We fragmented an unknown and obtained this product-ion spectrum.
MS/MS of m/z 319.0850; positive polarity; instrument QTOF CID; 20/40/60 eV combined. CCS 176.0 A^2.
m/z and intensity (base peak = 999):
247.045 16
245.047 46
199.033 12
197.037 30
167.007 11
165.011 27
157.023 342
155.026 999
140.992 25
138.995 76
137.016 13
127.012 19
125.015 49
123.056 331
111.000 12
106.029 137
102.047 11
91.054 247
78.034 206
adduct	[M+H]+
formula	C16H15ClN2O3
smiles	COC(=O)CC(NC(=O)c1ccccn1)c1ccc(Cl)cc1
name	methyl 3-(4-chlorophenyl)-3-[(pyridin-2-yl)formamido]propanoate
